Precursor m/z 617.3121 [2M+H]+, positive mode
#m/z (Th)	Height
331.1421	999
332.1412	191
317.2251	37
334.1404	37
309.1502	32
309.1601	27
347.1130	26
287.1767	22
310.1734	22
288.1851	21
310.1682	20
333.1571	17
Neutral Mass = 308.1536
Formula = C16H21FN2O3
Precursor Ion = C32H43F2N4O6+
Instrument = Bruker timsTOF Pro 2
Collision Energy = 40 eV
Ccs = 244.1
